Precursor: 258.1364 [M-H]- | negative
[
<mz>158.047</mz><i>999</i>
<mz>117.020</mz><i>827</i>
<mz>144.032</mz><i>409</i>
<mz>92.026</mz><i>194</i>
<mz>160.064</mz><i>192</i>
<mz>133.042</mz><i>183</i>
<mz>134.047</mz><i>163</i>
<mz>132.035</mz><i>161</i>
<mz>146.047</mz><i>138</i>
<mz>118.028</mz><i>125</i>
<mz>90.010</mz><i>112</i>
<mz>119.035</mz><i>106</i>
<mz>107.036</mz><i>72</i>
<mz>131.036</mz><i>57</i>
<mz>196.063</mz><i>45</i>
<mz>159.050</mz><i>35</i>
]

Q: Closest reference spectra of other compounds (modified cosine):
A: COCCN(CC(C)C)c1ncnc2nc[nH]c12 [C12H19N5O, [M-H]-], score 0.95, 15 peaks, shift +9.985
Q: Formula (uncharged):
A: C13H17N5O
Q: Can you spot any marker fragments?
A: 134.047 = deprotonated adenine
Q: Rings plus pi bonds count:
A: 8
Q: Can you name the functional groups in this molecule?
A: imidazole, pyrimidine
Q: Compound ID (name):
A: 9-(7H-purin-6-yl)-6-oxa-9-azaspiro[3.6]decane
Q: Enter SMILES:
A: c1nc(N2CCOCC3(CCC3)C2)c2[nH]cnc2n1
Q: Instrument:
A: Bruker timsTOF Pro 2
Q: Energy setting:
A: 60 eV
Q: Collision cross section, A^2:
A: 160.0
